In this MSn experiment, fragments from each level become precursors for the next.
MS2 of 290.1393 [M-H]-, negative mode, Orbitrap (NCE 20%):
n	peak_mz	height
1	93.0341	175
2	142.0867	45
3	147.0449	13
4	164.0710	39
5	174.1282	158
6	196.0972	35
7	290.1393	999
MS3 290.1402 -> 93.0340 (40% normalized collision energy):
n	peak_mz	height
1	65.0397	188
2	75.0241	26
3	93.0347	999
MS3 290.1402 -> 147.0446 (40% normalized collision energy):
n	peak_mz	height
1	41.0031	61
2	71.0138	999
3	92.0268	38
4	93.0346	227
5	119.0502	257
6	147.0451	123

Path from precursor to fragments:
C16H20NO4- -(C10H15NO3)-> C6H5O-
C16H20NO4- -(C7H13NO2)-> C9H7O2-
Q: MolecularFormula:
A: C16H21NO4
Q: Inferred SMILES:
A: CC(Oc1ccccc1)C(=O)N1CCC(CC(=O)O)CC1
